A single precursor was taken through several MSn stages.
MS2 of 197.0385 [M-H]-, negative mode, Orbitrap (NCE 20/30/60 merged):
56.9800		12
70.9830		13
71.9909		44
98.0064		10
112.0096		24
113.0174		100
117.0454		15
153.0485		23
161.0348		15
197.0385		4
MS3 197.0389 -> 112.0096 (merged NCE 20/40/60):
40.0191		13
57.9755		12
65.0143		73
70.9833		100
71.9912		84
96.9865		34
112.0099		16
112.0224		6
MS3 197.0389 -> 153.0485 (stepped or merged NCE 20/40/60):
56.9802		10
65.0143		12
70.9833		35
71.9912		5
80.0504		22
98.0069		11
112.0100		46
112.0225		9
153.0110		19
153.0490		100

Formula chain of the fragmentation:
C8H9N2O2S- -(C4H5O2)-> C4H4N2S-
C8H9N2O2S- -(CO2)-> C7H9N2S-
- Molecular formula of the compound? C8H10N2O2S
- Tentative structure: Cc1nsc(NC2CC2)c1C(=O)O
